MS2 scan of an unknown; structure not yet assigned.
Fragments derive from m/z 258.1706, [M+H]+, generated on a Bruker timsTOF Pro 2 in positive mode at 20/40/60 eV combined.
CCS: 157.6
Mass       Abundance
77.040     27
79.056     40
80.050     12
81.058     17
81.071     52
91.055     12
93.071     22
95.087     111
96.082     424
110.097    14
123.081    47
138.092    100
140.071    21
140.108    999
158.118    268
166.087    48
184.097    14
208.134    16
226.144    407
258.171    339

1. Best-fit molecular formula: C13H23NO4
2. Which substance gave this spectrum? 3-[1-(3-methoxybutanoyl)piperidin-3-yl]propanoic acid
3. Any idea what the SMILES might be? COC(C)CC(=O)N1CCCC(CCC(=O)O)C1
